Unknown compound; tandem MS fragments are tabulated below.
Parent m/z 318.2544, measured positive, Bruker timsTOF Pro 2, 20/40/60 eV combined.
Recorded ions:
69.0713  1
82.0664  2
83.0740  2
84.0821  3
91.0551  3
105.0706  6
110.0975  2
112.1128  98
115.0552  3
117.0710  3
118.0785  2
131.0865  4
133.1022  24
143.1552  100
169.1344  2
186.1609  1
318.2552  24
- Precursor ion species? [M+H]+
- Main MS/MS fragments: 143.1552 C8H19N2+; 133.1022 C10H13+; 131.0865 C10H11+; 112.1128 C7H14N+; 105.0706 C8H9+
- Ion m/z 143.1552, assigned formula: C8H19N2+
- The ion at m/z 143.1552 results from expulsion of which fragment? C11H13NO
- Can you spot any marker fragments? 91.0551 = benzyl/tropylium; 84.0821 = tetrahydropyridinium (piperidine type)
- What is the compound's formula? C19H31N3O
- Rings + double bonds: 6
- List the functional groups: tertiary amine, urea, benzene ring, piperidine
- Structure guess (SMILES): Cc1ccc(C)c(C(C)NC(=O)N(C)C2CCN(C)CC2C)c1
